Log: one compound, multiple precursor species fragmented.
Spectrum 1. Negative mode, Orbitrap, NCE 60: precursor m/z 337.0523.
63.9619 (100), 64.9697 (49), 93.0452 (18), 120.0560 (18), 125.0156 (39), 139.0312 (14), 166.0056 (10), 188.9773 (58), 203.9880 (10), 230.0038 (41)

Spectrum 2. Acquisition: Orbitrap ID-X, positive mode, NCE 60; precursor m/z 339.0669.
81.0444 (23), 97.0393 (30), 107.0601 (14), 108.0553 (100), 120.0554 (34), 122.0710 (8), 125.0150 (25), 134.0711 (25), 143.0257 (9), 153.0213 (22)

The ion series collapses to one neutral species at 338.0596 from 337.0523 as [M-H]-, 338.0596 from 339.0669 as [M+H]+.
1. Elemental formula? C14H15ClN4O2S
2. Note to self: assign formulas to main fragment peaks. from the [M-H]- precursor, 125.0156 C7H6Cl-, 120.0560 C6H6N3-, 93.0452 C5H5N2-, 64.9697 HO2S-, 63.9619 O2S-
3. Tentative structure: N1(c2cnccn2)CC(NS(=O)(=O)c2ccc(C)c(Cl)c2)C1
